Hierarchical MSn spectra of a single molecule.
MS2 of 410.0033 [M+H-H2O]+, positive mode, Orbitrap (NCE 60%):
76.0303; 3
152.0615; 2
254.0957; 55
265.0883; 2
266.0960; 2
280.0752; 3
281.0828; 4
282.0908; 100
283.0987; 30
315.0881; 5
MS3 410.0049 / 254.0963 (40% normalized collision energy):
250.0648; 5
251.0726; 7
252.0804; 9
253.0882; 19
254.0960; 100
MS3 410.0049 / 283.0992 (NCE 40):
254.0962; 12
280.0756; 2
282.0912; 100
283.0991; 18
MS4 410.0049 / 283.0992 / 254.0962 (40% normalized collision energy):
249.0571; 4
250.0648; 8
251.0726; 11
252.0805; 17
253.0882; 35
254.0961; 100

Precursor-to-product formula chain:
C20H13INO+, minus CHIO gives C19H12N+
C20H13INO+, minus I gives C20H13NO+, minus CHO gives C19H12N+
1. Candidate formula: C20H14INO2
2. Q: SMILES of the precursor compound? O=C1c2ccccc2C(O)(c2ccccc2)N1c1ccc(I)cc1
